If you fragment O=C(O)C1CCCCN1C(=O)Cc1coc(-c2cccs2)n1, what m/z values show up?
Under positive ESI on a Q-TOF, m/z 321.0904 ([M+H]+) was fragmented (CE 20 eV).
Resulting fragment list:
> 30 %: 275.086 / 321.091
5–30 %: 84.081 / 303.081 / 130.087 / 164.017
